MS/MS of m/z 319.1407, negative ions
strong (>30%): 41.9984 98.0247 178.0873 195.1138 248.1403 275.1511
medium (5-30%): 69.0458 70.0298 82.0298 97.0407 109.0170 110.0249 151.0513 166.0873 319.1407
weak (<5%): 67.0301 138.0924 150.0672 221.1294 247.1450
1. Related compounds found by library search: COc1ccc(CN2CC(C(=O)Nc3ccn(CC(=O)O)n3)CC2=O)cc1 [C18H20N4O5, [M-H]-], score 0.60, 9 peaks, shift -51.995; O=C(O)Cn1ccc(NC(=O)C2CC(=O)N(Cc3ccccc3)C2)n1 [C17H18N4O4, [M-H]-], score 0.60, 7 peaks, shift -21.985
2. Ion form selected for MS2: [M-H]-
3. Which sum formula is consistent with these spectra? C15H20N4O4
4. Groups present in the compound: carboxylic acid; amide; lactam; pyrazole
5. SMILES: O=C(O)Cn1cc(NC(=O)C2CC(=O)N(C3CCCC3)C2)cn1
6. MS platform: Orbitrap ID-X, MSn scans merged into one pseudo-MS2
7. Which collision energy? merged NCE 20/30/40/60
